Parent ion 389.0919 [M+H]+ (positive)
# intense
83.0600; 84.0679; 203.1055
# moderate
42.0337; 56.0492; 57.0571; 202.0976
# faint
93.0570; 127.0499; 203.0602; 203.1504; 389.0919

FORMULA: C17H16N4O5S
FRAGMENTS: 202.0976 C11H12N3O+, 84.0679 C4H8N2+, 83.0600 C4H7N2+
RDBE: 12
SMILES: Cc1c(NS(=O)(=O)c2ccccc2[N+](=O)[O-])c(=O)n(-c2ccccc2)n1C
INSTRUMENT: Orbitrap ID-X
COLLISION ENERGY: NCE 20/30/60 merged
